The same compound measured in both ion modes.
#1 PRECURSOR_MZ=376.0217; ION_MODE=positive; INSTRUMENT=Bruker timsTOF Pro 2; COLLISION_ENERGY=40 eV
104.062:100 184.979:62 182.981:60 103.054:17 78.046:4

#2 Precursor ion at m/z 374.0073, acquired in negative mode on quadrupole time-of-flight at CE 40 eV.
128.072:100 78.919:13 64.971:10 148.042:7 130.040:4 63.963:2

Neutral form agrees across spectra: 375.0144 from 376.0217 as [M+H]+, 375.0146 from 374.0073 as [M-H]-.
Formula	C14H18BrNO4S
Fragments	from the [M+H]+ precursor, 182.981 C8H8Br+, 104.062 C8H8+, 103.054 C8H7+, 78.046 C6H6+
Smiles	O=C(O)C1CCN(S(=O)(=O)CCc2ccccc2Br)CC1
